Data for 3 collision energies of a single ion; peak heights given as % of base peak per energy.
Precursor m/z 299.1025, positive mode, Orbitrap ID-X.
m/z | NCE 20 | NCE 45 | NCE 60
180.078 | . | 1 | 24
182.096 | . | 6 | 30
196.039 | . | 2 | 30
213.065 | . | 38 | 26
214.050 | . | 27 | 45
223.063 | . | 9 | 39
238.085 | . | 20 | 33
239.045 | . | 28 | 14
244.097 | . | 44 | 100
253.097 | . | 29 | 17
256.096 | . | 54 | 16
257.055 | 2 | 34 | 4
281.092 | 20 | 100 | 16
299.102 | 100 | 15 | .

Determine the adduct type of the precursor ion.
[M+H]+
Exercise: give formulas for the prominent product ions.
281.092 C16H13N2O3+, 257.055 C13H9N2O4+, 256.096 C15H14NO3+, 253.097 C15H13N2O2+, 239.045 C13H7N2O3+, 238.085 C15H12NO2+, 223.063 C14H9NO2+, 214.050 C12H8NO3+
Elemental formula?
C16H14N2O4
Proposed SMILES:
CC(C)c1ccc2oc3nc(N)c(C(=O)O)cc3c(=O)c2c1
What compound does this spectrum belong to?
amlexanox
